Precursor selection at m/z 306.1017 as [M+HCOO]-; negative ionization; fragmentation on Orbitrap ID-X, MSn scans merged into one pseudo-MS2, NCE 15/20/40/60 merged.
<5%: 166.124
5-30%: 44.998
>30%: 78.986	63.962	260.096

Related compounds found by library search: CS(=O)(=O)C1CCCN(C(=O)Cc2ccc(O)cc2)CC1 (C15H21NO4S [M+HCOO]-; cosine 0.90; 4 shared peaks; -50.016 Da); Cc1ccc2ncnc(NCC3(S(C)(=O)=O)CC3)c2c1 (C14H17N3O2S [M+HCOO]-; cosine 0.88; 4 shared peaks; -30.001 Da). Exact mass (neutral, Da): 261.1035. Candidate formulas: C11H19NO4S (+0.1 ppm), C9H13F2N5O2 (-0.9 ppm), C8H17F2NO6 (+4.2 ppm); 7 CHNOPSFCl formulas within 5 ppm. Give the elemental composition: C11H19NO4S. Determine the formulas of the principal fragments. 260.096 C11H18NO4S-, 78.986 CH3O2S-, 63.962 O2S-. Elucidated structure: CS(=O)(=O)CC1(C(=O)NC2CCCC2)COC1.
